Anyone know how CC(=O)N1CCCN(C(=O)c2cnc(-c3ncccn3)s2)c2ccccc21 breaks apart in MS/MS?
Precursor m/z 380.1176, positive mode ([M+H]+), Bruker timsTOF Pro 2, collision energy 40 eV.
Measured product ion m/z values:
147.056|47,
147.093|29,
148.100|25,
162.013|455,
175.087|57,
190.007|1000,
338.107|52
CCS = 185.1
